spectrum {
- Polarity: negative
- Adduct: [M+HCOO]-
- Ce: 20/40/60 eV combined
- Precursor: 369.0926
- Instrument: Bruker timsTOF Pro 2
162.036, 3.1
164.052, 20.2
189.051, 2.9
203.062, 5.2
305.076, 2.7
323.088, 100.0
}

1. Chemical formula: C15H17FN2O3S
2. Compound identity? 7-fluoro-N-[(3-hydroxythiolan-3-yl)methyl]-2-oxo-1,2,3,4-tetrahydroquinoline-6-carboxamide
3. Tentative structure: O=C1CCc2cc(C(=O)NCC3(O)CCSC3)c(F)cc2N1
